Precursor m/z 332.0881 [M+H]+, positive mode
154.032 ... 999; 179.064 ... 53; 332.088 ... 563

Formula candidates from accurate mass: C16H17N3OS2 (-1.5 ppm), C7H14F5N3O6 (+1.7 ppm), C9H19Cl2N5O4 (-1.8 ppm); 36 CHNOPSFCl formulas within 5 ppm. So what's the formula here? C16H17N3OS2. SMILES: Cc1nn(CCNC(=O)c2cccs2)c(C)c1-c1ccsc1. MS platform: Orbitrap ID-X. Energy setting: NCE 20%.
